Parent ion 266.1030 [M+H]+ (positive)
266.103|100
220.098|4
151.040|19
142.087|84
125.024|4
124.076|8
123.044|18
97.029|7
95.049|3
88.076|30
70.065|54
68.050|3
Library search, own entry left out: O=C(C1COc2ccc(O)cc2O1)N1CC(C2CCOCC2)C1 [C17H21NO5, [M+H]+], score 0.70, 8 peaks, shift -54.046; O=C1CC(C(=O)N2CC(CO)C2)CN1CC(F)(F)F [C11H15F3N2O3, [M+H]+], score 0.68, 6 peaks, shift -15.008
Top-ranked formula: C13H15NO5
Top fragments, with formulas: 151.040 C8H7O3+, 142.087 C7H12NO2+, 125.024 C6H5O3+, 124.076 C7H10NO+, 123.044 C7H7O2+, 97.029 C5H5O2+, 88.076 C4H10NO+, 70.065 C4H8N+
Proposed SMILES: O=C(C1COc2ccc(O)cc2O1)N1CCC(O)C1
Best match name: (3S)-1-(7-hydroxy-2,3-dihydro-1,4-benzodioxine-2-carbonyl)pyrrolidin-3-ol
Which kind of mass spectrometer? Bruker timsTOF Pro 2
CE: 20/40/60 eV combined
Collision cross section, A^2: 157.7
